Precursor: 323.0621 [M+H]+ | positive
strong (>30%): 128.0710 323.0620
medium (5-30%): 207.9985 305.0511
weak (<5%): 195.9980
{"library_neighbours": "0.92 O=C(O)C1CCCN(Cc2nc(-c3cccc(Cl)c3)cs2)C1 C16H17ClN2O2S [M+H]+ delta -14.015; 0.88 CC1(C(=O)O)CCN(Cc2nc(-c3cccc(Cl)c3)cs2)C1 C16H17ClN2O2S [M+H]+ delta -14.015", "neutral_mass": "322.0543", "candidate_formulas": "C11H18Cl2F2O4 (-0.6 ppm), C15H15ClN2O2S (+1.7 ppm), C12H13ClF6O (-3.4 ppm), C10H15FN4O3S2 (-6.6 ppm); 96 CHNOPSFCl formulas within 10 ppm", "formula": "C15H15ClN2O2S", "fragments": "305.0511 C15H14ClN2OS+, 207.9985 C10H7ClNS+, 128.0710 C6H10NO2+", "smiles": "O=C(O)C1CCN(Cc2nc(-c3cccc(Cl)c3)cs2)C1", "name": "1-{[4-(3-chlorophenyl)-1,3-thiazol-2-yl]methyl}pyrrolidine-3-carboxylic acid", "instrument": "Bruker timsTOF Pro 2", "collision_energy": "20 eV", "ccs": "173.8"}
